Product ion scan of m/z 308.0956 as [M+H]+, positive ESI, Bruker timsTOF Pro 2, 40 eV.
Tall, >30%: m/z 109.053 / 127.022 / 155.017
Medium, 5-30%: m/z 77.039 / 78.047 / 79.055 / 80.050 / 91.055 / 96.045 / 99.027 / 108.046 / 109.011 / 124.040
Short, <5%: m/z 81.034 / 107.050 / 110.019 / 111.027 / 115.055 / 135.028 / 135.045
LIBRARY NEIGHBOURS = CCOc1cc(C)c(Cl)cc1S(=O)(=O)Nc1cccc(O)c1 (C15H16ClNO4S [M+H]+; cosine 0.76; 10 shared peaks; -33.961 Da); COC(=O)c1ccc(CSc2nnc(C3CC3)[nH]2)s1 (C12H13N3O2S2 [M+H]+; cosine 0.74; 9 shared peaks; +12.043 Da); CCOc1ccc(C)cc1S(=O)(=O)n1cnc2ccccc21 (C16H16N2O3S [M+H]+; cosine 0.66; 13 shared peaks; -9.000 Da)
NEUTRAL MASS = 307.0878
FORMULA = C15H17NO4S
FRAGMENTS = 155.017 C7H7O2S+; 127.022 C6H7OS+; 109.053 C6H7NO+; 91.055 C7H7+; 80.050 C5H6N+
DIAGNOSTIC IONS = 77.039 = phenyl
RDBE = 8
NAME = 2-ethoxy-N-(3-hydroxyphenyl)-5-methylbenzene-1-sulfonamide
SMILES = CCOc1ccc(C)cc1S(=O)(=O)Nc1cccc(O)c1
